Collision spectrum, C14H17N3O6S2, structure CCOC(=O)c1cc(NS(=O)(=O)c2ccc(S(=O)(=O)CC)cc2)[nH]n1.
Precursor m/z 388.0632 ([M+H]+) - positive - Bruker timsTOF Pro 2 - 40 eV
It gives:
up to 5%: m/z 129.0581 / 232.9943 / 235.0101 / 249.0208 / 250.0287
5 to 30%: m/z 81.0325 / 169.0326 / 197.0387 / 216.9996 / 232.0182 / 360.0331
over 30%: m/z 109.0276 / 141.0010 / 342.0223
